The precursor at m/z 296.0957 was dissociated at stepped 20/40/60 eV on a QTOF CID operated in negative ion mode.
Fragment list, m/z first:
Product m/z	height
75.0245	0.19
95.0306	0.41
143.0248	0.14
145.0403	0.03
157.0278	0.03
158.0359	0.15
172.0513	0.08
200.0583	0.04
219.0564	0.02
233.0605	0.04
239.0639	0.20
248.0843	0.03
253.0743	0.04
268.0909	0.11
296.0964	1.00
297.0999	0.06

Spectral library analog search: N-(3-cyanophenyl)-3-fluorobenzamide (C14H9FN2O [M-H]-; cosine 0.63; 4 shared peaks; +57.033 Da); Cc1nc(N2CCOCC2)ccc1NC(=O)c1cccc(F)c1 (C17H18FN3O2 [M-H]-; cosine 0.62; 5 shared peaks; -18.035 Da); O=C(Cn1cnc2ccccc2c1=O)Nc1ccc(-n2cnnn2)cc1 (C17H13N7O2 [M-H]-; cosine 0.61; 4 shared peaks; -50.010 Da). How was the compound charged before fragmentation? [M-H]-. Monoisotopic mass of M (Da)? 297.1026. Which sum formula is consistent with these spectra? C15H12FN5O. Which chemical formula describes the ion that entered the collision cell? C15H11FN5O-. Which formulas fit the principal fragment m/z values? 200.0583 C9H6N5O-; 95.0306 C6H4F-; 75.0245 C6H3-. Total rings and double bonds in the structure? 12. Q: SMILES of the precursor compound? Cn1nnnc1-c1cccc(NC(=O)c2ccccc2F)c1.
